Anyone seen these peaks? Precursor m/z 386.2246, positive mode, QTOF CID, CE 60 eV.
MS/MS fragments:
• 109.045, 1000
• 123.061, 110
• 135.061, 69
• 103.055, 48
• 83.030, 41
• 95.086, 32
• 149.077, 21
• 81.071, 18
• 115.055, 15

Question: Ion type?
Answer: [M+H]+
Question: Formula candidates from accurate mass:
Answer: C14H30ClF2N7O (+1.2 ppm), C22H28FN3O2 (+2.0 ppm), C12H32N7O5P (-7.6 ppm), C13H32ClN7O4 (-8.1 ppm); 52 CHNOPSFCl formulas within 10 ppm
Question: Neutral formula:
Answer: C22H28FN3O2
Question: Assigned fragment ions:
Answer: 135.061 C9H8F+, 123.061 C8H8F+, 109.045 C7H6F+
Question: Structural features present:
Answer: amide, benzene ring, morpholine, pyrazole, aryl fluoride
Question: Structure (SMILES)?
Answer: C1CCC(Cc2cccc(F)c2)(C(=O)N2CCOC(Cn3cccn3)C2)CC1
